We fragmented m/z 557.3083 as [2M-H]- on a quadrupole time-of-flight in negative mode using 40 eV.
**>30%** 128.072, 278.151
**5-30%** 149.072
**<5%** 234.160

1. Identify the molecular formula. C14H21N3O3
2. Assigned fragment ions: 278.151 C14H20N3O3-, 149.072 C8H9N2O-, 128.072 C6H10NO2-
3. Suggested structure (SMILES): Cc1nn(C)cc1CCC(=O)N1CCCCC1C(=O)O
